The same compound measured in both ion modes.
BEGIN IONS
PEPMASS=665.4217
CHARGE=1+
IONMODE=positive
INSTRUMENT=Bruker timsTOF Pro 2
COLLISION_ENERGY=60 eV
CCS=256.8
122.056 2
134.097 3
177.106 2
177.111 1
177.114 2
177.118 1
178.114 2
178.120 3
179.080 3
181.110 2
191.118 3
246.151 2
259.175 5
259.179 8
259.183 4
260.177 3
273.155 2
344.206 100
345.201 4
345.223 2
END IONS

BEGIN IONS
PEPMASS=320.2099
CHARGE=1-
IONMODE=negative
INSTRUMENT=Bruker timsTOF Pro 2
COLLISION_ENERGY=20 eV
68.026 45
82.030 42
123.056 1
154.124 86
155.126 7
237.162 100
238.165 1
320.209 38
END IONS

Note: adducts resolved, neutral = 321.2162 from 665.4217 as [2M+Na]+, 321.2172 from 320.2099 as [M-H]-.
1. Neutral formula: C16H27N5O2
2. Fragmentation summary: from the [2M+Na]+ precursor, 344.206 C16H27N5NaO2+, 259.179 C14H24N2NaO+, 134.097 C9H12N+
3. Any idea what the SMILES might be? CC1CCC(NC(=O)CN2CCC(O)(Cn3ccnn3)C2)CC1
